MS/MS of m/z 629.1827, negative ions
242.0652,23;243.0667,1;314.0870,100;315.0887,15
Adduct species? [2M-H]-
Candidate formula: C14H18FNO4S
Formula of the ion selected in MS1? C28H35F2N2O8S2-
Compound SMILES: Cc1cc(F)cc(C)c1S(=O)(=O)N(CCC(=O)O)C1CC1
MS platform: Bruker timsTOF Pro 2
Collision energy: 20 eV
CCS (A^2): 231.1
